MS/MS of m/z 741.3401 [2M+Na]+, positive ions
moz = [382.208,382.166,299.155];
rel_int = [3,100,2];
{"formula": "C18H22FN5O2", "rdbe": "10", "smiles": "Cc1cc(F)ccc1-n1cc(C(=O)NCC2CN(C3CC3)CCO2)nn1", "name": "N-[(4-cyclopropylmorpholin-2-yl)methyl]-1-(4-fluoro-2-methylphenyl)-1H-1,2,3-triazole-4-carboxamide", "instrument": "Bruker timsTOF Pro 2", "collision_energy": "60 eV", "ccs": "288.4"}
